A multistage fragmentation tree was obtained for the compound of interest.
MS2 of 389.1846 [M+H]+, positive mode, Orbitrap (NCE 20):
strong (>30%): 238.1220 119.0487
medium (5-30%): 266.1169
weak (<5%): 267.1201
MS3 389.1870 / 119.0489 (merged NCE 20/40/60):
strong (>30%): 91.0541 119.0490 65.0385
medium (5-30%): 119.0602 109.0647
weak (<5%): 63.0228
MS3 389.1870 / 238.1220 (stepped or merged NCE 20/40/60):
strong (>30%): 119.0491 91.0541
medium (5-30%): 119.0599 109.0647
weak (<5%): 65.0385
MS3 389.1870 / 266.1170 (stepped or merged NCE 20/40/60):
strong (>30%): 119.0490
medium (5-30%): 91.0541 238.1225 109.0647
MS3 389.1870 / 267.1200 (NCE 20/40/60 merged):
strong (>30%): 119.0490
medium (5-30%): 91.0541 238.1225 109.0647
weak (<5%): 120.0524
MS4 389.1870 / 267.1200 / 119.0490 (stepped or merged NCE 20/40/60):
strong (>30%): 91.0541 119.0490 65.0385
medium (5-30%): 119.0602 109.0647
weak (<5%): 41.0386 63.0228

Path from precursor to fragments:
C24H25N2O3+, minus C16H18N2O2 gives C8H7O+
C24H25N2O3+, minus C8H9NO2 gives C16H16NO+
C24H25N2O3+, minus C7H9NO gives C17H16NO2+
Question: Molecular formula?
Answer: C24H24N2O3
Question: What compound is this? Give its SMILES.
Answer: c1(CC(NC(=O)c2ccc(C)cc2)C(=O)Nc2ccc(OC)cc2)ccccc1
